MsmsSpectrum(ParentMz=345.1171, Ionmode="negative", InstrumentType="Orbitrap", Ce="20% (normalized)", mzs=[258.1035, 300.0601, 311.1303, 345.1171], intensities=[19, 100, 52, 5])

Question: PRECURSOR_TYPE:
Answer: [M-H]-
Question: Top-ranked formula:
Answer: C20H18N4S
Question: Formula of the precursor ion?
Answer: C20H17N4S-
Question: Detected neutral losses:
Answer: C2H7N (dimethylamine or ethylamine) to 300.0601
Question: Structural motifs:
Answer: aniline nitrogen; benzene ring; pyridine; indole
Question: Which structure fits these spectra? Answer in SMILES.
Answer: CCNC(=S)Nc1ccc(-c2nccc3c2[nH]c2ccccc23)cc1
